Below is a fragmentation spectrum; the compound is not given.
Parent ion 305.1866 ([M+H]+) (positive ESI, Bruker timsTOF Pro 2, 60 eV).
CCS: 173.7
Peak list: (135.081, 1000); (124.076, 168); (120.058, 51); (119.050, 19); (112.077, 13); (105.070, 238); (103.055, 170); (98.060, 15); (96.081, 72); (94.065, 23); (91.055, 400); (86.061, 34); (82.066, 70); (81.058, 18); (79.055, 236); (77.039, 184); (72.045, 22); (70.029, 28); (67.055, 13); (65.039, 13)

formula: C17H24N2O3
groups: methoxy, urea, benzene ring, morpholine
smiles: COc1ccc(CNC(=O)N2CCOCC2C2CC2)c(C)c1
